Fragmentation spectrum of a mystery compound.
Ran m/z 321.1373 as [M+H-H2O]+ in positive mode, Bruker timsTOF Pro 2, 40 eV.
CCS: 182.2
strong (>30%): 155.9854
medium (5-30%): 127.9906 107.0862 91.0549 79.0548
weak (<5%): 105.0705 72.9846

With [M+H-H2O]+ as the ion type, we get M = 321.1373 + 17.0033 = 338.1406.
The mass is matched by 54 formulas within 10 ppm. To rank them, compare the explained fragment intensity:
C13H24FN2O5P -0.3 ppm, 100%
C9H23N8O2PS +1.1 ppm, 100%
C17H23ClN2O3 +2.6 ppm, 100%
C16H23N2O4P +3.1 ppm, 100%
C13H27N2O4PS -6.9 ppm, 100%
Fragment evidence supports C17H23ClN2O3 and C16H23N2O4P equally; accepted formula C17H23ClN2O3 at +2.6 ppm with RDBE 7.
Interpreting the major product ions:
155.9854 C6H3ClNO2+, loss of C11H19N
127.9906 C5H3ClNO+, loss of C12H19NO
107.0862 C8H11+, loss of C9H11ClN2O2
91.0549 C7H7+, loss of C10H15ClN2O2
79.0548 C6H7+, loss of C11H15ClN2O2
Bond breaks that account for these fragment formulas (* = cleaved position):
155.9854 *Oc1ncc(C(*)=O)cc1Cl
127.9906 *Oc1ncc(*)cc1Cl
107.0862 *CC1(C2(*)CCC2)CC1
91.0549 *C1(C2(*)CC2)CCC1
Result: 5-chloro-N-{[1-(1-hydroxycyclobutyl)cyclopropyl]methyl}-6-(propan-2-yloxy)pyridine-3-carboxamide | C17H23ClN2O3 | CC(C)Oc1ncc(C(=O)NCC2(C3(O)CCC3)CC2)cc1Cl
